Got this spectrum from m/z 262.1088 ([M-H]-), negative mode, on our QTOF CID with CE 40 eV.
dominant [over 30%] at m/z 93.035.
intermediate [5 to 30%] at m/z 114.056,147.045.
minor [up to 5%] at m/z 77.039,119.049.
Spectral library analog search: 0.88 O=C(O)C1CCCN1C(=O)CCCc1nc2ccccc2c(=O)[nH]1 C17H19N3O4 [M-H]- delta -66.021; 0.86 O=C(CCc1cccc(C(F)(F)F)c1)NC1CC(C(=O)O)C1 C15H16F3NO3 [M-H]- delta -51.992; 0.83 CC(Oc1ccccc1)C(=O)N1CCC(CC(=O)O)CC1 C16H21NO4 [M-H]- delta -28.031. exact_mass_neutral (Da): 263.1158. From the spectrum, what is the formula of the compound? C14H17NO4. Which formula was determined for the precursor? C14H16NO4-. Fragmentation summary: 147.045 C9H7O2-; 114.056 C5H8NO2-; 93.035 C6H5O-. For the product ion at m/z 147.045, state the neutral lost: C5H9NO2. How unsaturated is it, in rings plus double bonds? 7. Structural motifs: carboxylic acid; amide; benzene ring; pyrrolidine. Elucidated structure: CC(Oc1ccccc1)C(=O)N1CCCC1C(=O)O.
